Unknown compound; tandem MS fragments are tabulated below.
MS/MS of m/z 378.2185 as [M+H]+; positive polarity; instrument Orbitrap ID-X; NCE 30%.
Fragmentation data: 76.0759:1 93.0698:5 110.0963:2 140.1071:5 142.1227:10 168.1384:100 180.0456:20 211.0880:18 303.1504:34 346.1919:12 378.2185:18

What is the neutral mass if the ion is [M+H]+? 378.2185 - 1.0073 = 377.2112 Da.
Accurate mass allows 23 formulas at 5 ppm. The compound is C20H28FN3O3 (-0.7 ppm, 8 rings plus double bonds).
Peak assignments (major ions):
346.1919 C19H25FN3O2+, loss of methanol (CH4O)
303.1504 C17H20FN2O2+, loss of C3H9NO
211.0880 C10H12FN2O2+, loss of C10H17NO
180.0456 C9H7FNO2+, loss of C11H22N2O
168.1384 C10H18NO+, loss of C10H11FN2O2
142.1227 C8H16NO+, loss of C12H13FN2O2
140.1071 C8H14NO+, loss of C12H15FN2O2
Likely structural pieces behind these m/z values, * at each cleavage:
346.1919 *CCN1C2CCC1CC(N(C)C(=O)c1ccc(NC(C)=O)c(F)c1)C2
211.0880 *N(C)C(=O)c1ccc(NC(C)=O)c(F)c1
180.0456 *C(=O)c1ccc(NC(C)=O)c(F)c1
168.1384 *C1CC2CCC(C1)N2CCOC
The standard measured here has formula C20H28FN3O3 and structure COCCN1C2CCC1CC(N(C)C(=O)c1ccc(NC(C)=O)c(F)c1)C2.
